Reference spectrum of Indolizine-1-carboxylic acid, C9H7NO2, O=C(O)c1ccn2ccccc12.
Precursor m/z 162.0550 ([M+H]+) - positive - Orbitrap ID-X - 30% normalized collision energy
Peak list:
[
73.0281 [9%]
91.0540 [9%]
116.0494 [3%]
117.0572 [34%]
118.0650 [100%]
144.0444 [50%]
162.0550 [20%]
]
